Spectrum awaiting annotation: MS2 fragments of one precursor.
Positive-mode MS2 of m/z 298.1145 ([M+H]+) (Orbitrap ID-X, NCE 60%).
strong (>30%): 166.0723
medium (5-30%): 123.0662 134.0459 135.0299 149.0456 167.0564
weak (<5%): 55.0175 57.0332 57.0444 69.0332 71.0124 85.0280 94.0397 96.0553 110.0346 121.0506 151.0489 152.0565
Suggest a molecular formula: C11H15N5O5. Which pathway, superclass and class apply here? Carbohydrates / Nucleosides / Purine nucleos(t)ides. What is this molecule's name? Spongosine. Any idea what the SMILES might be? C1(CO)OC(n2cnc3c(N)nc(OC)nc32)C(O)C1O.
